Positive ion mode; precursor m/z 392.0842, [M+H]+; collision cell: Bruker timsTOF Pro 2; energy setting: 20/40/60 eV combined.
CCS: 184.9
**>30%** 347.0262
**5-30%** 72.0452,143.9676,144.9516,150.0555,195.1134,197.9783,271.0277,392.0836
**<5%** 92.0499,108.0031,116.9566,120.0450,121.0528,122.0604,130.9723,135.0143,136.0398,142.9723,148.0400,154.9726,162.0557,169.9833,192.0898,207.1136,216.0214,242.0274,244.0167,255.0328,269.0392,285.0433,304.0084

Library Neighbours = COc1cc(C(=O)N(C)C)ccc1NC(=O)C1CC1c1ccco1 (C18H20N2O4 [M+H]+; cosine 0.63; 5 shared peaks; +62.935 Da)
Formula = C18H18ClN3O3S
Precursor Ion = C18H19ClN3O3S+
Smiles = COc1ccc(C(=O)N(C)C)cc1NCc1cnoc1-c1ccc(Cl)s1
Name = 3-({[5-(5-chlorothiophen-2-yl)-1,2-oxazol-4-yl]methyl}amino)-4-methoxy-N,N-dimethylbenzamide
